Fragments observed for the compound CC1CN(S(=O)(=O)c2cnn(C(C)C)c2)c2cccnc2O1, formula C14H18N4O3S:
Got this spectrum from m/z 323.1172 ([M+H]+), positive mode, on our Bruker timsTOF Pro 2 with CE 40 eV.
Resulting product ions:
peak_list = {67.0421: (20, "C4H5N+"), 80.0500: (34, "C5H6N+"), 81.0573: (22, "C5H7N+"), 94.0289: (55, "C5H4NO+"), 95.0370: 999, 108.0447: (41, "C6H6NO+"), 109.0526: 308, 120.0448: (86, "C7H6NO+"), 121.0409: (164, "C6H5N2O+"), 122.0604: (25, "C7H8NO+"), 123.0680: 105, 130.9914: (118, "C3H3N2O2S+"), 133.0762: (73, "C8H9N2+"), 149.0714: (135, "C8H9N2O+"), 150.0790: (383, "C8H10N2O+"), 173.0386: 23}
CCS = 174.1
